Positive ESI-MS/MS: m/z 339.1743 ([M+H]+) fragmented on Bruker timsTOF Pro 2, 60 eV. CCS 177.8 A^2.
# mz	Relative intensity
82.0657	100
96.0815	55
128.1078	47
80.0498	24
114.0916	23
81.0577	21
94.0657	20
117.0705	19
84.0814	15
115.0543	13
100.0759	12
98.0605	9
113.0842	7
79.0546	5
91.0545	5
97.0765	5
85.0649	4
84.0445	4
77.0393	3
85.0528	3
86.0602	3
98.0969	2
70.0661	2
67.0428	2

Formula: C17H26N2O3S
Smiles: COC1CC(CN(C)S(=O)(=O)c2ccc3c(c2)CCC3)N(C)C1
